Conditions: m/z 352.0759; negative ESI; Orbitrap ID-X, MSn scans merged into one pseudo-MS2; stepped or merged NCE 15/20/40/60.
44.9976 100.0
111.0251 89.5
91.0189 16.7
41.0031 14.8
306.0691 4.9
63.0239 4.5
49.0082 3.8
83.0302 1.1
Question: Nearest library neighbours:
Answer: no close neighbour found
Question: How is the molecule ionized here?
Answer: [M+HCOO]-
Question: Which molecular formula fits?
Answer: C16H15ClFNO2
Question: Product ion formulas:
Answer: 306.0691 C16H14ClFNO2-; 111.0251 C6H4FO-; 91.0189 C6H3O-; 63.0239 C5H3-; 41.0031 C2HO-
Question: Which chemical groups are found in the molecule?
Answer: amide; benzene ring; aryl fluoride; aryl chloride
Question: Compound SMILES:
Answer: O=C(Cc1ccc(Cl)cc1)NCCOc1ccc(F)cc1
